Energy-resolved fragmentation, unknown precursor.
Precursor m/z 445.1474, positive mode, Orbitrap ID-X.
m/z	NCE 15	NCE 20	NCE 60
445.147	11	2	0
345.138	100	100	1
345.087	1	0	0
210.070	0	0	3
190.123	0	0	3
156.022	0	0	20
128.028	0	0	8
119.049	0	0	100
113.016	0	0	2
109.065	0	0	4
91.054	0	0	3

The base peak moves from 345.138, C17H21N4O2S+, at the lowest energy to 119.049, C8H7O+, at the highest.
1. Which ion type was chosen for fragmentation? [M+H]+
2. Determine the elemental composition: C20H24N6O2S2
3. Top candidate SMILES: Cc1cccc(C(=O)NC(c2nnc(SCC(=O)Nc3nccs3)n2C)C(C)C)c1
